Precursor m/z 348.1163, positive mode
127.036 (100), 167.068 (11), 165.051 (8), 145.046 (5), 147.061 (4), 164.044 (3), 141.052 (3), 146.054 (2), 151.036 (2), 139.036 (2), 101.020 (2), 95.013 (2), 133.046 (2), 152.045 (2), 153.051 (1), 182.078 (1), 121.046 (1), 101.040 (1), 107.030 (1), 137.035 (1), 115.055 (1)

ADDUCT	[M+H]+
CANDIDATE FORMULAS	C18H19FNO3P (+1.1 ppm), C17H15F2N3O3 (+2.5 ppm), C16H20ClF2NO3 (-2.7 ppm), C11H26ClN3O3S2 (-4.0 ppm), C17H15F6N (-5.3 ppm); 79 CHNOPSFCl formulas within 10 ppm
FORMULA	C17H15F2N3O3
FRAGMENTS	167.068 C10H9F2+, 165.051 C10H7F2+, 164.044 C7H6N3O2+, 147.061 C10H8F+, 127.036 C7H5F2+
NAME	5-(2,5-difluorophenyl)-1-{[5-(furan-2-yl)-1,3,4-oxadiazol-2-yl]methyl}pyrrolidin-3-ol
SMILES	C1C(O)CN(Cc2nnc(-c3ccco3)o2)C1c1cc(F)ccc1F
INSTRUMENT	Bruker timsTOF Pro 2
COLLISION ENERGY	60 eV
CCS	178.9
